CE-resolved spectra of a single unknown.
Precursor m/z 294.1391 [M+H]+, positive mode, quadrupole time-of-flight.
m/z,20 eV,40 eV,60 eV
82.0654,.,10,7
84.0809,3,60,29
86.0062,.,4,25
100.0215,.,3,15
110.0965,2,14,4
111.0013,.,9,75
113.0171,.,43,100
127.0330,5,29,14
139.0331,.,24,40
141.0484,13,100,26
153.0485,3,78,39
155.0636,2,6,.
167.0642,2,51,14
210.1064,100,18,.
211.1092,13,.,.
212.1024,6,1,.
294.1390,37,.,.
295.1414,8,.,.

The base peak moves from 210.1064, C10H16N3S+, at the lowest energy to 113.0171, C4H5N2S+, at the highest.
- Which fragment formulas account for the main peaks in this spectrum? 210.1064 C10H16N3S+, 167.0642 C8H11N2S+, 153.0485 C7H9N2S+, 141.0484 C6H9N2S+, 139.0331 C6H7N2S+, 127.0330 C5H7N2S+, 113.0171 C4H5N2S+, 111.0013 C4H3N2S+
- Formula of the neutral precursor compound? C13H19N5OS
- Structural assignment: Cc1nc(C(C)N2CCCN(c3nccs3)CC2)no1
